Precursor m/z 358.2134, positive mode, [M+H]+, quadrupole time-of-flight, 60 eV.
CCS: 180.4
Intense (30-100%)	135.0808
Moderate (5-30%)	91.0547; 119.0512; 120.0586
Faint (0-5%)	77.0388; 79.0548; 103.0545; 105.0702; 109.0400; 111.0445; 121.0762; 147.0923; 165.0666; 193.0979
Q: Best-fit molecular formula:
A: C20H27N3O3
Q: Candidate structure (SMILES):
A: COc1ccc(CN(C)C(=O)C2CCCOC2c2nccn2C)cc1C
Q: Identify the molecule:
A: (2R,3R)-N-[(4-methoxy-3-methylphenyl)methyl]-N-methyl-2-(1-methyl-1H-imidazol-2-yl)oxane-3-carboxamide
